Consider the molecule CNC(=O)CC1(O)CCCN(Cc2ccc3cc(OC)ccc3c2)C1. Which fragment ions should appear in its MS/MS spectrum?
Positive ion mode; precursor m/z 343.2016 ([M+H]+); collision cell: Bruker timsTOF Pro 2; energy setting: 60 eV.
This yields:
weak [0-5%]: 115.0545 [C9H7+] 127.0553 [C10H7+] 141.0703 [C11H9+] | medium [5-30%]: 156.0577 [C11H8O+] | strong [30-100%]: 128.0624 [C10H8+] 171.0810 [C12H11O+]
CCS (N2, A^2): 187.0
